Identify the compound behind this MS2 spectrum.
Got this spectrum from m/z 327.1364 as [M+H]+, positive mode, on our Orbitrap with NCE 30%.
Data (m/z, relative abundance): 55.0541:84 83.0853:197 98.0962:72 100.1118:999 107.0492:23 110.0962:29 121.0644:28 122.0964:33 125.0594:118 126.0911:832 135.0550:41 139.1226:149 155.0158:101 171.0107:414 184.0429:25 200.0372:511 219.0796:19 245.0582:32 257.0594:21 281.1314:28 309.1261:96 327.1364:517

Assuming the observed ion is [M+H]+, M is 327.1364 - 1.0073 = 326.1291 Da.
Of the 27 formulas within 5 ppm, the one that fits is C15H22N2O4S (-2.8 ppm, RDBE 6).
The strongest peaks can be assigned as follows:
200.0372 C8H10NO3S+, loss of C7H13NO
171.0107 C7H7O3S+, loss of C8H16N2O
155.0158 C7H7O2S+, loss of C8H16N2O2
139.1226 C8H15N2+, loss of C7H8O4S
126.0911 C7H12NO+, loss of C8H11NO3S
100.1118 C6H14N+, loss of C9H9NO4S
83.0853 C6H11+, loss of C9H12N2O4S
Conclusion: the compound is COc1cccc(S(=O)(=O)NCC(=O)N2CCCCC2C)c1, formula C15H22N2O4S.
Note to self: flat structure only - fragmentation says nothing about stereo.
